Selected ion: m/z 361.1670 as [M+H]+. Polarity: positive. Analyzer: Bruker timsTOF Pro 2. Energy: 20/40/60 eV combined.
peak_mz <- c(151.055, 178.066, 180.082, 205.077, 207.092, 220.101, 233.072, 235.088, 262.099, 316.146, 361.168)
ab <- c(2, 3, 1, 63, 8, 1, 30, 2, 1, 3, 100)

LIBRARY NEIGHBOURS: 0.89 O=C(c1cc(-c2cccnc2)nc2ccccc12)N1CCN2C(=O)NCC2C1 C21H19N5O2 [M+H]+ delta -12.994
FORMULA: C21H20N4O2
FRAGMENTS: 233.072 C15H9N2O+, 207.092 C14H11N2+, 205.077 C14H9N2+
GROUPS: amide, benzene ring, pyridine, piperidine
SMILES: NC(=O)C1CCN(C(=O)c2cc(-c3ccncc3)nc3ccccc23)CC1
